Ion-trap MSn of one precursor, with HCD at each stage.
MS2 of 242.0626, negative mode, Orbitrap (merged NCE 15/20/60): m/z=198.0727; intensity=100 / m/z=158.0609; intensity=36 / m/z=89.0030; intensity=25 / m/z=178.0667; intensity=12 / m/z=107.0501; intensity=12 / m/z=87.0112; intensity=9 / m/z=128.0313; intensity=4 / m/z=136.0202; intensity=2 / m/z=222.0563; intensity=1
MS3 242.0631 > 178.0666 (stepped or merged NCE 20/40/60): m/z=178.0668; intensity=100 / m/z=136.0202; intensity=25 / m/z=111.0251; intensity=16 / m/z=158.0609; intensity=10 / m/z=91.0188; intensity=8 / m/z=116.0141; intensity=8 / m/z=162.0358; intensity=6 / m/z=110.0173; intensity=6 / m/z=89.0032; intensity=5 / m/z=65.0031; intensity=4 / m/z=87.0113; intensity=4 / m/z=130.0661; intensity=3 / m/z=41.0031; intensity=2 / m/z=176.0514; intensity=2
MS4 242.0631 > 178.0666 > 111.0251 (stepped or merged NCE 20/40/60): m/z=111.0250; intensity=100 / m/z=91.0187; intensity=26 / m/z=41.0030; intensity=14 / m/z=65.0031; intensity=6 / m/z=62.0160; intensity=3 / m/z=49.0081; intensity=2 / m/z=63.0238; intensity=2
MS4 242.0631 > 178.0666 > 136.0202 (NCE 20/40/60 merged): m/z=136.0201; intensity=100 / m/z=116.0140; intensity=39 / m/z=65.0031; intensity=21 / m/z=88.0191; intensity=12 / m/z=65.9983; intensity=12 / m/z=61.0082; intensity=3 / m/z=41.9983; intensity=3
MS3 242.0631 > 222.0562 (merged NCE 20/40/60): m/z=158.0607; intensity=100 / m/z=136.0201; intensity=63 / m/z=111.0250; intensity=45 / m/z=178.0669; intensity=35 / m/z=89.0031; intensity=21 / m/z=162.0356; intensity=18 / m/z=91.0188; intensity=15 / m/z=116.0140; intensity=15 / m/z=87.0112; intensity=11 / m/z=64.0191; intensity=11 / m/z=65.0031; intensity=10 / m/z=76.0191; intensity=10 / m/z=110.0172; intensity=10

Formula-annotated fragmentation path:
C11H10F2NO3- -(CHFO2)-> C10H9FNO- -(C4H5N)-> C6H4FO-
C11H10F2NO3- -(CHFO2)-> C10H9FNO- -(C3H6)-> C7H3FNO-
C11H10F2NO3- -(FH)-> C11H9FNO3-
ADDUCT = [M-H]-
FORMULA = C11H11F2NO3
NAME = 2,4-difluoro-5-(2-methylpropanamido)benzoic acid
SMILES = C(C)(C)C(=O)Nc1cc(C(=O)O)c(F)cc1F
